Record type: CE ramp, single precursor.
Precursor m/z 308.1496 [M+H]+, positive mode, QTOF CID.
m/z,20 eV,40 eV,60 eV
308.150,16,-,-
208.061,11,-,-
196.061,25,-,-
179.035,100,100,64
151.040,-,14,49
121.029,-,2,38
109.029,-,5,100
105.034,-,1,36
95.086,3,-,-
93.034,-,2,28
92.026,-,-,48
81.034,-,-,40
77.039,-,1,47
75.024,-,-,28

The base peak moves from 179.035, C9H7O4+, at the lowest energy to 109.029, C6H5O2+, at the highest.
Q: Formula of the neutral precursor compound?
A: C16H21NO5
Q: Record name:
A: 2-(3-{[(2,2-dimethyloxolan-3-yl)methyl]carbamoyl}phenoxy)acetic acid
Q: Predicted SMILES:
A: CC1(C)OCCC1CNC(=O)c1cccc(OCC(=O)O)c1
